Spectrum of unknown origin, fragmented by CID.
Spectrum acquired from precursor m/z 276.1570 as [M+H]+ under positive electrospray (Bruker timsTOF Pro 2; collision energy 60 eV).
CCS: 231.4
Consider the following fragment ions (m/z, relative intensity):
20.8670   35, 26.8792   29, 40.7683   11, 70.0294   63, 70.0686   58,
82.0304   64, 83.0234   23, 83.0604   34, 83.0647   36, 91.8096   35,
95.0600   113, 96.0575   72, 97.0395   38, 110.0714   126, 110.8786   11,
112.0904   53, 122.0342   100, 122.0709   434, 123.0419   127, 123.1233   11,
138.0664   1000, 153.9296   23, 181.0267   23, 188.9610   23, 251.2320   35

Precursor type [M+H]+; M(neutral) = 276.1570 - 1.0073 = 275.1497 Da.
13 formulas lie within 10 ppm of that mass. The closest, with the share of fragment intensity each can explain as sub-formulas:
C14H20F3NO +0.1 ppm, 77%
C12H17N7O +1.0 ppm, 85%
C9H18FN7O2 -3.2 ppm, 76%
C10H22N5O2P -5.0 ppm, 81%
Fragment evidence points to C12H17N7O; deviation +1.0 ppm, 8 rings plus double bonds.
Going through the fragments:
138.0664 C6H8N3O+, loss of C6H10N4
122.0709 C6H8N3+, loss of C6H10N4O
122.0342 C5H4N3O+, loss of C7H14N4
110.0714 C5H8N3+, loss of C7H10N4O
97.0395 C4H5N2O+, loss of C8H13N5
96.0575 C4H6N3+, loss of C8H12N4O
95.0600 C5H7N2+, loss of C7H11N5O
82.0304 C4H4NO+, loss of C8H14N6
70.0294 C3H4NO+, loss of C9H14N6
Our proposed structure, Cc1cc(NC(=O)NC2CCCn3ncnc32)n(C)n1, matches the formula C12H17N7O.
